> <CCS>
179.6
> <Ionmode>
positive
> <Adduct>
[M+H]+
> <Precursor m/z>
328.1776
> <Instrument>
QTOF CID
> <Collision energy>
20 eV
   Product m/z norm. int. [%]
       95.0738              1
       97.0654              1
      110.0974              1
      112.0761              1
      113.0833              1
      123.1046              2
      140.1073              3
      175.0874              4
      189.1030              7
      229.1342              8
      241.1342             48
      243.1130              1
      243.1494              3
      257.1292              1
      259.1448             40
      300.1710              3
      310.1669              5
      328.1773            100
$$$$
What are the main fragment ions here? 310.1669 C17H20N5O+; 259.1448 C15H19N2O2+; 241.1342 C15H17N2O+; 229.1342 C14H17N2O+; 189.1030 C11H13N2O+. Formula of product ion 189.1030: C11H13N2O+. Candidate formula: C17H21N5O2. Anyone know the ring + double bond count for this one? 10. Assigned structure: c1cnnn1CC1(O)CCCN(CCOc2ccc(C#N)cc2)C1.
